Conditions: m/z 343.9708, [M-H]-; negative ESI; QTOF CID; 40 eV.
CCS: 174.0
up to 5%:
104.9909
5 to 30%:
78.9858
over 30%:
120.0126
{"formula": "C11H12BrN3O3S", "precursor_ion": "C11H11BrN3O3S-", "fragments": "120.0126 C3H6NO2S-; 104.9909 C2H3NO2S-; 78.9858 CH3O2S-", "groups": "sulfonamide; benzene ring; aryl bromide", "smiles": "CC(NS(C)(=O)=O)c1nc(-c2ccc(Br)cc2)no1"}
